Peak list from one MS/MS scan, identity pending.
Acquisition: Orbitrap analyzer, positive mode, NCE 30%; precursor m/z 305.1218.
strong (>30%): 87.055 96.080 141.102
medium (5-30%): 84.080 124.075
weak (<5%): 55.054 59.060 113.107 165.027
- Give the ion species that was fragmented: [M+H]+
- Give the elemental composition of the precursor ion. C12H16F3N4O2+
- Any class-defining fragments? 84.080 = tetrahydropyridinium (piperidine type)
- Provide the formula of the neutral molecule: C12H15F3N4O2
- Which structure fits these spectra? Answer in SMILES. NC(=O)CN1CCC(Oc2nccc(C(F)(F)F)n2)CC1
